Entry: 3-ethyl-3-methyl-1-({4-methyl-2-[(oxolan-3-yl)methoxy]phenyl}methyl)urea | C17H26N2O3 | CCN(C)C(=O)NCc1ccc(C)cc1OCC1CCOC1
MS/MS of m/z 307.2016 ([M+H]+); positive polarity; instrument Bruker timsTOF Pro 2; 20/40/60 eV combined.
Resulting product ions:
mid, 5-30%: 83.049, 172.089, 86.060, 159.081
high, above 30% of base peak: 135.081, 187.112, 161.097, 205.123
Collision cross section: 171.0
